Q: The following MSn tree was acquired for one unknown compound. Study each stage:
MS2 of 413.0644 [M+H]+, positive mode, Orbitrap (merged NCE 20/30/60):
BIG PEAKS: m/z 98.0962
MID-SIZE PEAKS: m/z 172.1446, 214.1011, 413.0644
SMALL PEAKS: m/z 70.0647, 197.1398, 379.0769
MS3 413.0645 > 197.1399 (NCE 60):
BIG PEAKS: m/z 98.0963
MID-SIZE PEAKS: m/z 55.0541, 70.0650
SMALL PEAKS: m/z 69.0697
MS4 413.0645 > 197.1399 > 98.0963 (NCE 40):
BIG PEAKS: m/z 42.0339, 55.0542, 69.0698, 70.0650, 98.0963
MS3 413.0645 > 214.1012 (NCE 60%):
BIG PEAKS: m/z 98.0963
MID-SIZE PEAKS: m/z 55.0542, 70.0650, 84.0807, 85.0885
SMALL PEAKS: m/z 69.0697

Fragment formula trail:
C16H22BrN4O2S+ -(C7H6BrNO)-> C9H16N3OS+
1. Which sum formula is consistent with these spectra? C16H21BrN4O2S
2. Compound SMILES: O=C(CCN1CCCCC1)NNC(=S)NC(=O)c1ccc(Br)cc1
